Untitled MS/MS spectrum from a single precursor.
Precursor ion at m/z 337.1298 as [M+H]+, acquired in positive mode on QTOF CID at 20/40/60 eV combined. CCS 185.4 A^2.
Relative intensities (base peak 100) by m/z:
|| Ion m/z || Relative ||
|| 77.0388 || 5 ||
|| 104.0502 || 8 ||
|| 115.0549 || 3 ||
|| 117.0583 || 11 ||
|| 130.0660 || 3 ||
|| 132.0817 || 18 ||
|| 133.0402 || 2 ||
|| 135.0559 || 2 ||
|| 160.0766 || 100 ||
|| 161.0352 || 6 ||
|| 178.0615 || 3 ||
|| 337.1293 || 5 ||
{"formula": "C18H16N4O3", "smiles": "c12cc(C(=O)NC3CC(=O)N(c4ccccc4)C3)ccc1[nH]c(=O)[nH]2"}
